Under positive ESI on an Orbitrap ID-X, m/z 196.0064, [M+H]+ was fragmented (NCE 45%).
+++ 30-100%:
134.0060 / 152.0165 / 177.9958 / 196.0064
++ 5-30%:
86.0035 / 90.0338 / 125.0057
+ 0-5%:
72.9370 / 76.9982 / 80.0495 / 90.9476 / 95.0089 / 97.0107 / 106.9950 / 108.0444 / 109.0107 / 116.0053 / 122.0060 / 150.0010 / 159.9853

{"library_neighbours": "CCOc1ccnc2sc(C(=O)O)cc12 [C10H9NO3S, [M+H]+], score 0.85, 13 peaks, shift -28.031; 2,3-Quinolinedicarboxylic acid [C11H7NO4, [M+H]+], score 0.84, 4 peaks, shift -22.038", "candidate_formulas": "C8H5NO3S (+0.6 ppm), C6H7F2NS2 (+1.7 ppm), C8H3ClFN3 (-4.3 ppm)", "formula": "C8H5NO3S", "fragments": "177.9958 C8H4NO2S+, 152.0165 C7H6NOS+, 134.0060 C7H4NS+", "smiles": "c1(=O)[nH]ccc2cc(C(=O)O)sc12"}
